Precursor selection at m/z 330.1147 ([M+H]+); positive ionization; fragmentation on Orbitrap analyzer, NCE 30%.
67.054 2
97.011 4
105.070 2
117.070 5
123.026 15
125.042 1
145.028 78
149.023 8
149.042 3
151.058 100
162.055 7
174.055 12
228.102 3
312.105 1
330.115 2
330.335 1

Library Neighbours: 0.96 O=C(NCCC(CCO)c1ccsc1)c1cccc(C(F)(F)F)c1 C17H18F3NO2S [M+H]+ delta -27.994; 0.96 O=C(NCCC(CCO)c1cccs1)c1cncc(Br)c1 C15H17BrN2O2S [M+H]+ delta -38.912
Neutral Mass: 329.1086
Formula: C18H19NO3S
Fragments: 228.102 C14H14NO2+, 174.055 C10H8NO2+, 162.055 C9H8NO2+, 151.058 C9H11S+, 149.042 C9H9S+, 145.028 C9H5O2+, 123.026 C7H7S+, 97.011 C5H5S+
Rdbe: 10
Smiles: c1ccsc1C(CCO)CCNC(=O)c1cc2ccccc2o1
